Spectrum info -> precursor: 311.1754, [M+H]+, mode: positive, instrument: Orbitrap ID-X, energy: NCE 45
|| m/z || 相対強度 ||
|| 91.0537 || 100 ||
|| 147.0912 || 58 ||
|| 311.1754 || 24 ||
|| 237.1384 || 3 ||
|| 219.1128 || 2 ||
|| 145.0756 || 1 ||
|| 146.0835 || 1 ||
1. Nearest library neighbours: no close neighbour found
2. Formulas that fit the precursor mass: C19H22N2O2 (0.0 ppm), C9H20F2N8O2 (+1.3 ppm), C11H26N4O4S (+2.1 ppm), C12H22N8S (-2.2 ppm); 13 CHNOPSFCl formulas within 5 ppm
3. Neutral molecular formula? C19H22N2O2
4. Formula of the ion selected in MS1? C19H23N2O2+
5. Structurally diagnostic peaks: 91.0537 = benzyl/tropylium
6. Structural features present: alcohol; benzene ring; imidazole
7. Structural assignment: Cc1cc2ncn(CC(O)COCc3ccccc3)c2cc1C
